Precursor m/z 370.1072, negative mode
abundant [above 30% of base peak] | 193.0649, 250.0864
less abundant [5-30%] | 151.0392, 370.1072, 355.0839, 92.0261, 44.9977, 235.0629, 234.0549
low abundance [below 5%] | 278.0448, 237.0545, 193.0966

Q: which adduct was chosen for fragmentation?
[M-H]-
Which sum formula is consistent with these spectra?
C23H17NO4
Major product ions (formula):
355.0839 C22H13NO4-, 278.0448 C16H8NO4-, 250.0864 C16H12NO2-, 235.0629 C15H9NO2-, 234.0549 C15H8NO2-, 193.0649 C14H9O-, 92.0261 C6H4O-
Class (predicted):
Phenylpropanoids and polyketides > Isoflavonoids
In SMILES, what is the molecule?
COc1cccc(C(=O)Nc2oc3ccccc3c(=O)c2-c2ccccc2)c1
Instrument:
Orbitrap ID-X
CE:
NCE 45
